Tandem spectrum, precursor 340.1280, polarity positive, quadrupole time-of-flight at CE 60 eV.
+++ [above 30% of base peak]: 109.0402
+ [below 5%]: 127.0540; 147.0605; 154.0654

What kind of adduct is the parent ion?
[M+H]+
Which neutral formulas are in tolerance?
C13H26ClN3OS2 (+0.4 ppm), C12H18N7O3P (-0.4 ppm), C13H18ClN7O2 (-1.0 ppm), C16H16F3N3O2 (+3.7 ppm), C11H17ClF3N7 (+6.2 ppm); 61 CHNOPSFCl formulas within 10 ppm
Which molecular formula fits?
C16H16F3N3O2
The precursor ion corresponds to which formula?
C16H17F3N3O2+
Output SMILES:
Cc1cc(C(=O)N2CC(O)CC2c2ccccc2C(F)(F)F)[nH]n1
